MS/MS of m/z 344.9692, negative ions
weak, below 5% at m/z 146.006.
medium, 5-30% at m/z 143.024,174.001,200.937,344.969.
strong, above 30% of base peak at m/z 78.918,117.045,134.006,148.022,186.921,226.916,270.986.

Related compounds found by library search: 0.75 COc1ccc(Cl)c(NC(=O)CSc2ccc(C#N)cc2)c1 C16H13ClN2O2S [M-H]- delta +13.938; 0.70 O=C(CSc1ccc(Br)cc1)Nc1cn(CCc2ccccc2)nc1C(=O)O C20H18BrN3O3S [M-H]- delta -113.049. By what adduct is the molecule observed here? [M-H]-. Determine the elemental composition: C15H11BrN2OS. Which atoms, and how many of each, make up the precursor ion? C15H10BrN2OS-. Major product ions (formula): 226.916 C8H4BrOS-; 200.937 C7H6BrS-; 186.921 C6H4BrS-; 148.022 C8H6NS-; 143.024 C8H3N2O-; 134.006 C7H4NS-; 117.045 C7H5N2-; 78.918 Br-. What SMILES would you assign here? N#Cc1ccc(NC(=O)CSc2ccc(Br)cc2)cc1. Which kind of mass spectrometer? Orbitrap ID-X. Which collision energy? 30% (normalized).
